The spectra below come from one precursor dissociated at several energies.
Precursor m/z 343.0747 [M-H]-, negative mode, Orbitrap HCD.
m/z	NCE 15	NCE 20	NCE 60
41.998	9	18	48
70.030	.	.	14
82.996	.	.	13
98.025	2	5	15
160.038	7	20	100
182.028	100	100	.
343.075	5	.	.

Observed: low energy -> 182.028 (C8H8NO2S-) base peak; high energy -> 160.038 (C7H5F3N-) base peak.
Q: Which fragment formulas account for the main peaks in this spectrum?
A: 182.028 C8H8NO2S-; 160.038 C7H5F3N-; 98.025 C4H4NO2-; 82.996 C4H3S-; 70.030 C3H4NO-; 41.998 CNO-
Q: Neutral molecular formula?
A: C15H15F3N2O2S
Q: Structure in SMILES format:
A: CC(O)(CNC(=O)Nc1cccc(C(F)(F)F)c1)c1cccs1
